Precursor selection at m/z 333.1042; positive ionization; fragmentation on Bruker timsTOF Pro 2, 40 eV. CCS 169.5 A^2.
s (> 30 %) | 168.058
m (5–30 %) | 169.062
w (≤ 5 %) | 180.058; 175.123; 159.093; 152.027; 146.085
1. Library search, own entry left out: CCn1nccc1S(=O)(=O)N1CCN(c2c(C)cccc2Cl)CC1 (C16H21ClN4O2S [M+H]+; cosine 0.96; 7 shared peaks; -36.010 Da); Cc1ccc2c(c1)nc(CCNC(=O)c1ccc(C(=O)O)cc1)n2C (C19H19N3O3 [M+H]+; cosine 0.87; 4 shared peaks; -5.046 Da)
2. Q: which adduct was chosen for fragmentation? [M+H]+
3. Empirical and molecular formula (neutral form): C14H21ClN2O3S
4. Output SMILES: COCCS(=O)(=O)N1CCN(c2c(C)cccc2Cl)CC1
